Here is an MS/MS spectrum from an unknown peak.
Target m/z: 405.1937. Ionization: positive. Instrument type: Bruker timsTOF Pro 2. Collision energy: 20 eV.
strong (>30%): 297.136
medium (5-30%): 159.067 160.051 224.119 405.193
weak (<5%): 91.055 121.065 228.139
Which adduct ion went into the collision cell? [M+H]+
Formula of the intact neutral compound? C23H24N4O3
What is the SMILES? C1(C(=O)OCc2ccccc2)C2CCC(C2)C1NC(=O)c1cnn2ccc(C)nc12
